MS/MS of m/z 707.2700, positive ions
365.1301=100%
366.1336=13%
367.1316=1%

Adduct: [2M+Na]+
Neutral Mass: 342.1402
Formula: C19H22N2O2S
Precursor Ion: C38H44N4NaO4S2+
Instrument: Bruker timsTOF Pro 2
Collision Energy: 60 eV
Ccs: 274.2
